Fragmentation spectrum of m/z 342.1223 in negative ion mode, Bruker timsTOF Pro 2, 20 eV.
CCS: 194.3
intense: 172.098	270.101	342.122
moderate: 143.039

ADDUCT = [M-H]-
NEUTRAL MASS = 343.1299
CANDIDATE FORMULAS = C15H22ClN3O4 (-0.9 ppm), C13H18FN5O5 (+1.1 ppm), C11H23FN3O6P (-3.7 ppm), C10H18N9O3P (+7.4 ppm); 58 CHNOPSFCl formulas within 10 ppm
FORMULA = C15H22ClN3O4
FRAGMENTS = 270.101 C12H17ClN3O2-, 172.098 C8H14NO3-, 143.039 C6H8ClN2-
SMILES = O=C(O)CCN(C(=O)Cn1nc(C)c(Cl)c1C)C1CCOCC1
